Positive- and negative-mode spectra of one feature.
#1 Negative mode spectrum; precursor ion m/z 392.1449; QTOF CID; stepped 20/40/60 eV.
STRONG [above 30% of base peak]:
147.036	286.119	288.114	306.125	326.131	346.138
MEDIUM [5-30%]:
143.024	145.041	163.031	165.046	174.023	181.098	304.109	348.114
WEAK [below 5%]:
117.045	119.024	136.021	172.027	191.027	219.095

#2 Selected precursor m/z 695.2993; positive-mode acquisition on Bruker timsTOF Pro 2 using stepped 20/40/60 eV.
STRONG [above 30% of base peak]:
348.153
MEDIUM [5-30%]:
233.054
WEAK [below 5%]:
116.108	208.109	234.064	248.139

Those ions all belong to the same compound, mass 347.1467 from 392.1449 as [M+HCOO]-, 347.1460 from 695.2993 as [2M+H]+.
Question: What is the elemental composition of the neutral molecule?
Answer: C15H20F3N3O3
Question: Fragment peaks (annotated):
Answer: from the [M+HCOO]- precursor, 346.138 C15H19F3N3O3-; 326.131 C15H18F2N3O3-; 306.125 C15H17FN3O3-; 288.114 C15H15FN3O2-; 286.119 C15H16N3O3-
Question: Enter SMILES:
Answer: CC1CN(C(=O)NCc2ccncc2OCC(F)(F)F)CC(C)O1
Question: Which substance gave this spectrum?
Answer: (2R,6S)-2,6-dimethyl-N-{[3-(2,2,2-trifluoroethoxy)pyridin-4-yl]methyl}morpholine-4-carboxamide
